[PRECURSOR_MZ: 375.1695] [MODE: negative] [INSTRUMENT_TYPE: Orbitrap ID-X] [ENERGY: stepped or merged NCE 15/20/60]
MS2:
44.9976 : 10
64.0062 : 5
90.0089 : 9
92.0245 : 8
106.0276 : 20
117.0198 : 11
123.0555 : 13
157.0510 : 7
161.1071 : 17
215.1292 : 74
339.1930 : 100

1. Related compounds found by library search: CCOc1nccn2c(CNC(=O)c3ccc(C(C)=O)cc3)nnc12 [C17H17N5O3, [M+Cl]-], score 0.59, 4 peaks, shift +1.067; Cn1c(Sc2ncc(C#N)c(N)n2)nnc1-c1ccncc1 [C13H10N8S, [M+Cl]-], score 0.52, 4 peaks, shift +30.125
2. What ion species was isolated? [M+Cl]-
3. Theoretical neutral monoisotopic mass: 340.2012
4. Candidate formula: C18H24N6O
5. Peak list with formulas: 339.1930 C18H23N6O-, 215.1292 C12H15N4-, 106.0276 C4H2N4-
6. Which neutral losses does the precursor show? ClH (hydrogen chloride) to 339.1930
7. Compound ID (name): N-[1-(4,6-dimethylpyrimidin-2-yl)-4-cyanopyrazol-5-yl]-2-propylpentanamide
8. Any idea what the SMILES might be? CCCC(CCC)C(=O)Nc1c(C#N)cnn1-c1nc(C)cc(C)n1
